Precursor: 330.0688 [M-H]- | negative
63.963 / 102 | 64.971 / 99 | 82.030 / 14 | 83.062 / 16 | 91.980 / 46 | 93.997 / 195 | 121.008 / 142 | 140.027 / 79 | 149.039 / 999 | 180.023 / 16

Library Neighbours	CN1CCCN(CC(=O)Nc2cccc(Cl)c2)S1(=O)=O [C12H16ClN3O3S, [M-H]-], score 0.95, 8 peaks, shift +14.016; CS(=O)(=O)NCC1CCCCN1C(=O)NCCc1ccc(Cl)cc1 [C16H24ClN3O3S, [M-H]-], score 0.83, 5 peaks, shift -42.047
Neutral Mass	331.0757
Formula	C13H18ClN3O3S
Fragments	149.039 C4H9N2O2S-; 140.027 C7H7ClN-; 121.008 C2H5N2O2S-; 93.997 CH4NO2S-; 91.980 CH2NO2S-; 64.971 HO2S-; 63.963 O2S-
Groups	amide; sulfonamide; benzene ring; aryl chloride
Smiles	Cc1ccc(NC(=O)CN2CCCN(C)S2(=O)=O)cc1Cl
Name	N-(3-chloro-4-methylphenyl)-2-(6-methyl-1,1-dioxo-1lambda6,2,6-thiadiazinan-2-yl)acetamide
Instrument	Bruker timsTOF Pro 2
Collision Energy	60 eV
Ccs	176.3
